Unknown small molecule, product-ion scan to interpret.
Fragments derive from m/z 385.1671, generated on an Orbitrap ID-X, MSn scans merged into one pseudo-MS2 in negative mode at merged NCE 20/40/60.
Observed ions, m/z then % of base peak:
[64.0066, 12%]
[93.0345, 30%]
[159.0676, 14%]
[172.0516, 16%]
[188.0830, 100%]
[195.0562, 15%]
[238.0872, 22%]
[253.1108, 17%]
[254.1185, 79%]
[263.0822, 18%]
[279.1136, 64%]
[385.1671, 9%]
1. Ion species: [M-H]-
2. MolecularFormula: C23H22N4O2
3. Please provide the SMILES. CC1(C)CC(=O)C2=C(C1)Nc1nc(-c3ccccc3)nn1C2c1cccc(O)c1
